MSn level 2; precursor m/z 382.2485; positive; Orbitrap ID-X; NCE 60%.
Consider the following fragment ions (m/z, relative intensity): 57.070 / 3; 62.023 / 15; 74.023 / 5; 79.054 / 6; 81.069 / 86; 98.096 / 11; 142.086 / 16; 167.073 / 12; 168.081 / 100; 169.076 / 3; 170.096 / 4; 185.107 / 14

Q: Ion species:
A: [M+H]+
Q: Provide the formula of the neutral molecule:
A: C23H31N3O2
Q: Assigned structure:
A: CC(C)(C)OC(=O)NC1CCC(NCc2cccc(-c3ccncc3)c2)CC1
Q: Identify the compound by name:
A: tert-Butyl ((1r,4r)-4-((3-(pyridin-4-yl)benzyl)amino)cyclohexyl)carbamate
